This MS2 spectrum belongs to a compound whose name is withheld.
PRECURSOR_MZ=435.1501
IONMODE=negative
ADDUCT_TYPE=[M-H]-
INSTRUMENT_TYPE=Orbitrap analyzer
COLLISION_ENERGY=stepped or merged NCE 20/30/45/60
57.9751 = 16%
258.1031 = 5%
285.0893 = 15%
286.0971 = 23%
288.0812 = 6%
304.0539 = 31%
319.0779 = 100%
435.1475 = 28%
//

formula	C23H24N4O3S
smiles	COCCNC(=O)CSc1nc2c([nH]c3ccccc32)c(=O)n1-c1cccc(C)c1C
